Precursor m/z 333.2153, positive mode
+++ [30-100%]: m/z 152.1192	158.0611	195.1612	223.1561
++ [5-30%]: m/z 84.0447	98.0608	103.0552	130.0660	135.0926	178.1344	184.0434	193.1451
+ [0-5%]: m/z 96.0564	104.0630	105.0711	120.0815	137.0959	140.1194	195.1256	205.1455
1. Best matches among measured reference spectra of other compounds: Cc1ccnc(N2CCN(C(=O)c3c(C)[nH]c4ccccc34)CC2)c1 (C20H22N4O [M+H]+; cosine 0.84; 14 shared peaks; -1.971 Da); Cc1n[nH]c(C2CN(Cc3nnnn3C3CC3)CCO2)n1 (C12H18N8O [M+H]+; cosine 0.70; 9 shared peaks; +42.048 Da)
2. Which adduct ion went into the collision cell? [M+H]+
3. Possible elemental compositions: C14H28F4N2O2 (-2.0 ppm), C15H24N8O (+2.2 ppm), C9H26F2N8O3 (-4.7 ppm), C19H28N2O3 (-5.9 ppm), C12H28N8OS (-8.0 ppm); 17 CHNOPSFCl formulas within 10 ppm
4. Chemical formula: C15H24N8O
5. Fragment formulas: 223.1561 C11H19N4O+, 195.1612 C10H19N4+, 152.1192 C8H14N3+
6. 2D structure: N1(Cc2nnnn2C2CC2)CCOC(c2nc(C(C)(C)C)n[nH]2)C1
7. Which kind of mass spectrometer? Bruker timsTOF Pro 2
8. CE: 40 eV
9. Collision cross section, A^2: 178.1
